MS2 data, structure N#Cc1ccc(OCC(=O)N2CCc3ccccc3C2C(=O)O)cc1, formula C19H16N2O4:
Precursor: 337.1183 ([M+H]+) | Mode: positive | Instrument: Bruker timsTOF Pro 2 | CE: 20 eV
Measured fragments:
132.081 [9] <C9H10N+>
145.089 [6] <C10H11N+>
263.119 [17] <C17H15N2O+>
291.113 [100] <C18H15N2O2+>
337.119 [4] <C19H17N2O4+>
